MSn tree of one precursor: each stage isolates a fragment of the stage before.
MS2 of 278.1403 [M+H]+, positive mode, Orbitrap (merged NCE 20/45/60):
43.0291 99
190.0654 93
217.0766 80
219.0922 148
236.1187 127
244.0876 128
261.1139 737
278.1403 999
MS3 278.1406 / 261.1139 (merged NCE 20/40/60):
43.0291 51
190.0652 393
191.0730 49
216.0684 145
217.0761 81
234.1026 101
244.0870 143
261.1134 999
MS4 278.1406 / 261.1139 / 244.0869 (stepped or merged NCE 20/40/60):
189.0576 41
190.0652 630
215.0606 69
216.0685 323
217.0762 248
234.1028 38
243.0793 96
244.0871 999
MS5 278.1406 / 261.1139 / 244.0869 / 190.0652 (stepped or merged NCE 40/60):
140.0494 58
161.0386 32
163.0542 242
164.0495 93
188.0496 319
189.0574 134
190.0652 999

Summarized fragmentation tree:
C16H16N5+, minus H3N gives C16H13N4+, minus H3N gives C16H10N3+, minus C2H2N2 gives C14H8N+
Formula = C16H15N5
Smiles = N=C(N)c1ccc(-c2cc3ccc(C(=N)N)cc3[nH]2)cc1
Name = dapi
